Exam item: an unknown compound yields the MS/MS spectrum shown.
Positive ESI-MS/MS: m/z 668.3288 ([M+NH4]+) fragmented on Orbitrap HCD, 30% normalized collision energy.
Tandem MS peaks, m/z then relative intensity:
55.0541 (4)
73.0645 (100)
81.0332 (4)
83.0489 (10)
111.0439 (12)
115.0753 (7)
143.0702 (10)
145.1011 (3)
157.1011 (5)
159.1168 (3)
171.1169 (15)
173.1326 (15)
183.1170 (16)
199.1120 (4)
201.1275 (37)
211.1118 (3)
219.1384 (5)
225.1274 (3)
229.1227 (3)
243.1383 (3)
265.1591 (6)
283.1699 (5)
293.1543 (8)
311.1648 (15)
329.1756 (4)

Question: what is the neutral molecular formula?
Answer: C33H46O13
Question: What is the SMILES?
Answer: CCC(C)(OC(C)=O)C(=O)OC1C(OC(C)=O)CC2C(C)(C3CC4C=COC4O3)C(C)CC(OC(C)=O)C2(COC(C)=O)C12CO2
Question: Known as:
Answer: Clerodendrin b acetate
Question: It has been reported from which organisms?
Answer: Volkameria inermis
